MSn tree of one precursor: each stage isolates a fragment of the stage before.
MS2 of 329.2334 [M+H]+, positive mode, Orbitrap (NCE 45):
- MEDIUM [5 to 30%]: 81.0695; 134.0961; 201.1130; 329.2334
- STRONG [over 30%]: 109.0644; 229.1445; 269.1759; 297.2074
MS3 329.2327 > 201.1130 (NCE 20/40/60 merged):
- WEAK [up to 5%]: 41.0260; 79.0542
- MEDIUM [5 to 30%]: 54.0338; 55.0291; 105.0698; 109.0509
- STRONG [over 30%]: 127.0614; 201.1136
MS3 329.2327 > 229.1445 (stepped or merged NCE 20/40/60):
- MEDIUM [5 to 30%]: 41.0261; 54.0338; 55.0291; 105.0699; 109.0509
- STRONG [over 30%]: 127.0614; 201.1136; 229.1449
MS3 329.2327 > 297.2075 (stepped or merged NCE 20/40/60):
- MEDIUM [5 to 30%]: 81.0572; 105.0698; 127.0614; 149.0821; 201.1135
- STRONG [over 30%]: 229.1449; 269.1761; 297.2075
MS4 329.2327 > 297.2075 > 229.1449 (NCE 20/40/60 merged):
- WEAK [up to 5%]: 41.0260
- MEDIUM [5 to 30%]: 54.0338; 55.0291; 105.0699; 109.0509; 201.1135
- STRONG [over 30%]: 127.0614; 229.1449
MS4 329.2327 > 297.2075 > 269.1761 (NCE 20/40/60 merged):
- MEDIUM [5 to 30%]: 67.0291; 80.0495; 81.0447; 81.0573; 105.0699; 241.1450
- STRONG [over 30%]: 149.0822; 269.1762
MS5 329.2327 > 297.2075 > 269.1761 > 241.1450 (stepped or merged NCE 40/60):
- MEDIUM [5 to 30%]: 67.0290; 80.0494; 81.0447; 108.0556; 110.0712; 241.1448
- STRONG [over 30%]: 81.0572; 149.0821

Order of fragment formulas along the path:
C19H29N4O+ -(C8H16O)-> C11H13N4+
C19H29N4O+ -(C6H12O)-> C13H17N4+
C19H29N4O+ -(CH4O)-> C18H25N4+ -(C5H8)-> C13H17N4+
C19H29N4O+ -(CH4O)-> C18H25N4+ -(C2H4)-> C16H21N4+ -(C2H4)-> C14H17N4+
Question: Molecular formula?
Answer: C19H28N4O
Question: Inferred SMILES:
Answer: CCn1c(Cc2ccccc2C)nnc1N1CCCC(C)(OC)C1
